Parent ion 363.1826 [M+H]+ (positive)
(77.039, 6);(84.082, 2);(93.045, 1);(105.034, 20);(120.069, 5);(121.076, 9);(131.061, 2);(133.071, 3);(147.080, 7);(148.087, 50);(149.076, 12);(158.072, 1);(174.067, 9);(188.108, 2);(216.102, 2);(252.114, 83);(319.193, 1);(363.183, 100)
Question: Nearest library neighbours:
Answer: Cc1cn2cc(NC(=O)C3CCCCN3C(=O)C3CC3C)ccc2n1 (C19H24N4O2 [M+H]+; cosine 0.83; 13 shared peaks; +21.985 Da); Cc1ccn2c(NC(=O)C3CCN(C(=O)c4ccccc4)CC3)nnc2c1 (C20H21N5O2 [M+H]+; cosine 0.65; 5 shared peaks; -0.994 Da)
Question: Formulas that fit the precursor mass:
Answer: C14H28F2O8 (+0.3 ppm), C20H27ClN2O2 (-2.2 ppm), C21H22N4O2 (+2.9 ppm), C17H27FO7 (+3.4 ppm), C12H25F3N4O5 (-6.6 ppm); 63 CHNOPSFCl formulas within 10 ppm
Question: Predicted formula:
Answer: C21H22N4O2
Question: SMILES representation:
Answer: Cc1cn2cc(NC(=O)C3CCCCN3C(=O)c3ccccc3)ccc2n1
Question: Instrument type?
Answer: Bruker timsTOF Pro 2
Question: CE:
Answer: 20/40/60 eV combined
Question: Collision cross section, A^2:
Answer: 195.1
